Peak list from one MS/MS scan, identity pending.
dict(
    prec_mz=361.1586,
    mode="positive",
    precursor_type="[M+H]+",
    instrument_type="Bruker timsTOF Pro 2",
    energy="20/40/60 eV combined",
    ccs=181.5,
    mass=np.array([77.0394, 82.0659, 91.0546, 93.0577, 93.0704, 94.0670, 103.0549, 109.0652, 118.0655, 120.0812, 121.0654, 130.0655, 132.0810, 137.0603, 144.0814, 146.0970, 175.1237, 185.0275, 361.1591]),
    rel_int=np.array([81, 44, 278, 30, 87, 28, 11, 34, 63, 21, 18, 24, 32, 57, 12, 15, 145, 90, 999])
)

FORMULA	C19H24N2O3S
SMILES	c1(C)ccc(OC)c(S(=O)(=O)N2CCC(Cc3cccnc3)CC2)c1
